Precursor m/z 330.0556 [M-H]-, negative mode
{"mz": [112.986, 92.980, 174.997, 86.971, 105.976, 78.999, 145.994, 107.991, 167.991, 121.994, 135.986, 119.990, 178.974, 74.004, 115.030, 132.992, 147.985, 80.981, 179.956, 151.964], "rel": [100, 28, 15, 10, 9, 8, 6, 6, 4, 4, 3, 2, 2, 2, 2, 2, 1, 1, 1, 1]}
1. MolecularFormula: C13H15F2N3OS2
2. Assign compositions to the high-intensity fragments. 112.986 C5H2FS-, 107.991 C5H2NS-, 105.976 C5NS-, 92.980 C5HS-
3. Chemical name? N-[(5-tert-butyl-1,3,4-thiadiazol-2-yl)methyl]-2-(difluoromethyl)thiophene-3-carboxamide
4. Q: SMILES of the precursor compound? FC(F)c1sccc1C(=O)NCc1nnc(C(C)(C)C)s1
5. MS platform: Bruker timsTOF Pro 2
6. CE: 60 eV
7. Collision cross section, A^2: 177.3
